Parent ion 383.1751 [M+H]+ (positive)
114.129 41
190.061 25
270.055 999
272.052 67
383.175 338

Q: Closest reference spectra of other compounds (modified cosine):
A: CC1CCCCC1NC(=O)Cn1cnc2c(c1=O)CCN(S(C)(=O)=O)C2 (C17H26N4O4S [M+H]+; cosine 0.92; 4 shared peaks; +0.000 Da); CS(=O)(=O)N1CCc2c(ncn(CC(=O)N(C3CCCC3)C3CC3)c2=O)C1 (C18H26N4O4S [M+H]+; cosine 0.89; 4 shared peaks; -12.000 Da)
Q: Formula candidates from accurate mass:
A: C17H26N4O4S (+0.9 ppm), C13H25F2N6O3P (-4.1 ppm), C18H27FN4S2 (+4.5 ppm), C13H26N4O9 (-5.6 ppm), C14H30N4O4S2 (-7.9 ppm); 89 CHNOPSFCl formulas within 10 ppm
Q: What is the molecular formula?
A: C17H26N4O4S
Q: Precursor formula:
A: C17H27N4O4S+
Q: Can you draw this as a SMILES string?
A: CC1CCC(NC(=O)Cn2cnc3c(c2=O)CCN(S(C)(=O)=O)C3)CC1
Q: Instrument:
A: Bruker timsTOF Pro 2
Q: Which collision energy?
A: 20 eV
Q: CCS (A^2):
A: 201.0
